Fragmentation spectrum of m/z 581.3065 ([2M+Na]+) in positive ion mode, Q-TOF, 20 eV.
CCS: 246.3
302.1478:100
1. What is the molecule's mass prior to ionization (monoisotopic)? 279.1583
2. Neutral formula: C14H21N3O3
3. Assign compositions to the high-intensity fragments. 302.1478 C14H21N3NaO3+
